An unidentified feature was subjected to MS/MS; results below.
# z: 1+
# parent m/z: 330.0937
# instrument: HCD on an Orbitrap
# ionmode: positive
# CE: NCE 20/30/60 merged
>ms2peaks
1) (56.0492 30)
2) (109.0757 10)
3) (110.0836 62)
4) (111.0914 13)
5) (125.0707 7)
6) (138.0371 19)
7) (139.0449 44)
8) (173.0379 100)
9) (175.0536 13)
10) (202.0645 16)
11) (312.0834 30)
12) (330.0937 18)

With [M+H]+ as the ion type, we get M = 330.0937 - 1.0073 = 329.0864.
Against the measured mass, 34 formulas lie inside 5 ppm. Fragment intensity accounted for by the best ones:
C13H19N3O3S2 -1.1 ppm, 100%
C8H20ClN7OS2 +1.5 ppm, 91%
C11H13F2N7OS -1.9 ppm, 100%
C10H17F2N3O5S +2.2 ppm, 100%
C10H20FN3O4S2 -4.6 ppm, 95%
Fragment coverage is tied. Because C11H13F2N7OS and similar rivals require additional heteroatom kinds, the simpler C13H19N3O3S2 is chosen (-1.1 ppm; RDBE 6).
Formulas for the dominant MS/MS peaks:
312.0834 C13H18N3O2S2+, loss of water (H2O)
202.0645 C7H12N3O2S+, loss of C6H8OS
175.0536 C6H11N2O2S+, loss of C7H9NOS
173.0379 C6H9N2O2S+, loss of C7H11NOS
139.0449 C7H9NS+, loss of C6H11N2O3S
138.0371 C7H8NS+, loss of C6H12N2O3S
111.0914 C6H11N2+, loss of C7H9NO3S2
110.0836 C6H10N2+, loss of C7H10NO3S2
56.0492 C3H6N+, loss of C10H14N2O3S2
Fragment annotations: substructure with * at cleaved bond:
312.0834 *C(C)(CNS(=O)(=O)c1c(C)nn(C)c1C)c1cccs1
202.0645 *CNS(=O)(=O)c1c(C)nn(C)c1C
175.0536 *S(=O)(=O)c1c(C)nn(C)c1C
173.0379 *S(=O)(=O)c1c(C)nn(C)c1C
Result: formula C13H19N3O3S2, SMILES Cc1nn(C)c(C)c1S(=O)(=O)NCC(C)(O)c1cccs1
